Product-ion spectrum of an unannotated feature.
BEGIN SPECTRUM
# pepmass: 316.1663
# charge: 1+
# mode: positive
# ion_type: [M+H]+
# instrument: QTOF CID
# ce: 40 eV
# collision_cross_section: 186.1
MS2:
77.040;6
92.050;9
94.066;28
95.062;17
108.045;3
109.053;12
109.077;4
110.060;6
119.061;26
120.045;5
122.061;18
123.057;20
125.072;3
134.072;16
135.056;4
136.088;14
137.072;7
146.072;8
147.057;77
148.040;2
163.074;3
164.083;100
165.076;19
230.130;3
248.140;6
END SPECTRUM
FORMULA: C17H21N3O3
SMILES: CCCCC(=O)Nc1ccc(OCc2noc(C3CC3)n2)cc1
NAME: N-{4-[(5-cyclopropyl-1,2,4-oxadiazol-3-yl)methoxy]phenyl}pentanamide
